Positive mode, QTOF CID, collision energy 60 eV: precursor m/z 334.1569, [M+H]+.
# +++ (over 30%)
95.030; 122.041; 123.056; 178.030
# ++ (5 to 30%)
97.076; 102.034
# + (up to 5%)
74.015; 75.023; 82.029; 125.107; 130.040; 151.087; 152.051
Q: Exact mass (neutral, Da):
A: 333.1489
Q: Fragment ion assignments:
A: 178.030 C9H5FNO2+; 151.087 C8H11N2O+; 123.056 C6H7N2O+; 122.041 C7H5FN+; 102.034 C7H4N+; 97.076 C5H9N2+
Q: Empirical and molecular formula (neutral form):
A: C17H20FN3O3
Q: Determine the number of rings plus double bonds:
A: 9
Q: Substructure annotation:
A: ester; amide; methoxy; benzene ring; pyrazole; aryl fluoride
Q: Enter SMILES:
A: CCn1nc(C)c(C(=O)Nc2cc(C(=O)OC)cc(F)c2C)c1C
